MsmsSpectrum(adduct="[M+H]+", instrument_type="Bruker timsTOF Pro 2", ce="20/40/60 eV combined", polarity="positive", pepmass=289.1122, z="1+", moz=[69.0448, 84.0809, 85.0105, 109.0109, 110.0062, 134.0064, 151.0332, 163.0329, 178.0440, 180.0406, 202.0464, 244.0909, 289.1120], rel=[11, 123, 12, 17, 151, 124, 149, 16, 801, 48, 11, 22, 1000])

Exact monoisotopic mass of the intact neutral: 288.1045. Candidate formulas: C14H16N4OS (+1.5 ppm), C9H20O10 (-2.5 ppm), C9H11F3N8 (-3.3 ppm), C12H23Cl2FO2 (-3.4 ppm), C14H13FN4O2 (+9.3 ppm); 38 CHNOPSFCl formulas within 10 ppm. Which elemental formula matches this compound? C14H16N4OS. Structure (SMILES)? CC1CCNC(=O)C1Nc1cc(-c2cccs2)ncn1.
